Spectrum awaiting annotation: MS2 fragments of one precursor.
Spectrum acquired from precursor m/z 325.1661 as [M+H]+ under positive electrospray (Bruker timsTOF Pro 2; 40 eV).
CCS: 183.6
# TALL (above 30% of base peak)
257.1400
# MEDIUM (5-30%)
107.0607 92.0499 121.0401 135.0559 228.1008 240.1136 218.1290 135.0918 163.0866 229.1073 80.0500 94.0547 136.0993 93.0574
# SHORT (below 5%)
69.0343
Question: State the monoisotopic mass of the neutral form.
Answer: 324.1586
Question: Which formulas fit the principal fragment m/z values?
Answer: 257.1400 C14H17N4O+; 135.0559 C7H7N2O+; 121.0401 C6H5N2O+; 107.0607 C6H7N2+; 92.0499 C6H6N+
Question: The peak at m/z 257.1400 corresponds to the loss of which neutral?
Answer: C4H4O
Question: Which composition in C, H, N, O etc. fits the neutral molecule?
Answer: C18H20N4O2
Question: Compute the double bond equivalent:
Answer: 11
Question: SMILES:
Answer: c1(CN(CC)C(=O)c2ccnc(NC(=O)C3CC3)c2)ccncc1
